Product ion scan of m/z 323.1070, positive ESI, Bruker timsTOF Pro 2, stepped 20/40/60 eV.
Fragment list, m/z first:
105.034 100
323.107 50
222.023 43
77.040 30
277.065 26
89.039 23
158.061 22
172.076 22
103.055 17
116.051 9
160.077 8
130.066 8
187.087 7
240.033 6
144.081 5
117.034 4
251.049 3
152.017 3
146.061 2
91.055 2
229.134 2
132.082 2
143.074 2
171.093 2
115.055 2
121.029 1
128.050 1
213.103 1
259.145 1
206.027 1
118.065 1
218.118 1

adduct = [M+H]+
formula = C15H18N2O4S
smiles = CCOC1CN(S(=O)(=O)c2nc(C)oc2-c2ccccc2)C1
name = 4-[(3-ethoxyazetidin-1-yl)sulfonyl]-2-methyl-5-phenyl-1,3-oxazole
